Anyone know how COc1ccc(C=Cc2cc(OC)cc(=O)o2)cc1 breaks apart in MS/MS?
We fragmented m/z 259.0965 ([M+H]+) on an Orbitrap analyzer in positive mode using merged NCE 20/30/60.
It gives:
(68.9971, 0.18), (118.0414, 0.08) "C8H6O+", (128.0622, 0.18), (133.0649, 0.46) "C9H9O+", (156.0571, 0.09), (161.0598, 0.74), (169.0650, 0.10) "C12H9O+", (171.0807, 0.18) "C12H11O+", (185.0599, 0.08) "C12H9O2+", (198.0678, 0.09) "C13H10O2+", (199.0757, 0.18) "C13H11O2+", (203.1070, 0.08), (209.0602, 0.15) "C14H9O2+", (216.0787, 0.16) "C13H12O3+", (231.1023, 0.49) "C14H15O3+", (259.0972, 1.00) "C15H15O4+"
